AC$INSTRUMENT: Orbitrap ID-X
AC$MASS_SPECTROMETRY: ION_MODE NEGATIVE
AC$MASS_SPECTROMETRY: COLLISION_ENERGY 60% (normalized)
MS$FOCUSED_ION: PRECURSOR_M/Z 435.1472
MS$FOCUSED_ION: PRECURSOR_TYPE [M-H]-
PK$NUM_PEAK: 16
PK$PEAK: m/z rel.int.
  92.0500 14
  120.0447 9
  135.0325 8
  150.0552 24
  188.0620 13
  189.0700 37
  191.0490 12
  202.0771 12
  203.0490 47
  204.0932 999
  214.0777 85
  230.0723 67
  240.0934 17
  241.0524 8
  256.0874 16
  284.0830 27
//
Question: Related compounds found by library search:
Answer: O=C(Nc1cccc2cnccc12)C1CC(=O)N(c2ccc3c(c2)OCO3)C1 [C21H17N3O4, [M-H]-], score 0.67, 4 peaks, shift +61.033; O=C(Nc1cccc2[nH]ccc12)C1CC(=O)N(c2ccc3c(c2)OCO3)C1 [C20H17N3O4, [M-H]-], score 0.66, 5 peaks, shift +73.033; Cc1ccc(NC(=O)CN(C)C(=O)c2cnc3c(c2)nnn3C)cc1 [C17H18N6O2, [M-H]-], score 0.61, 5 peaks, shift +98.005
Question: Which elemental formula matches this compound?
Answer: C23H21FN4O4
Question: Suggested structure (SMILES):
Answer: CCc1c(-c2ccc(F)cc2)nn2c1NC(=O)C2CC(=O)Nc1ccccc1C(=O)OC
